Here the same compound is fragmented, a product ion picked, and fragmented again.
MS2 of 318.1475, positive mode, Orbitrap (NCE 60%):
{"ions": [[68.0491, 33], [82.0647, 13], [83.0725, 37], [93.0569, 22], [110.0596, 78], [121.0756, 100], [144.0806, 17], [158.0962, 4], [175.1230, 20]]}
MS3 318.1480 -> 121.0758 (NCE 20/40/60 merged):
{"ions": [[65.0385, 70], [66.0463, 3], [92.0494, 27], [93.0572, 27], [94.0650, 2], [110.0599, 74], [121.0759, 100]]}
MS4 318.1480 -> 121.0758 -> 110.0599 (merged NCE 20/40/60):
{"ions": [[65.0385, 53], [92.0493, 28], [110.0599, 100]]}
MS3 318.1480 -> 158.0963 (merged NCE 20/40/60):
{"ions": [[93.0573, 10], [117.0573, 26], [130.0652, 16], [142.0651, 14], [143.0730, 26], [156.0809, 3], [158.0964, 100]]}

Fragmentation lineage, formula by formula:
C16H21ClN5+ -(C9H12ClN3)-> C7H9N2+
C16H21ClN5+ -(C5H9ClN4)-> C11H12N+
1. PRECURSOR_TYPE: [M+H]+
2. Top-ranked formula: C16H20ClN5
3. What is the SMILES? N(C)(c1ncc(Cl)cn1)C1CCN(Cc2ccccn2)CC1
4. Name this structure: 5-chloro-N-methyl-N-{1-[(pyridin-2-yl)methyl]piperidin-4-yl}pyrimidin-2-amine
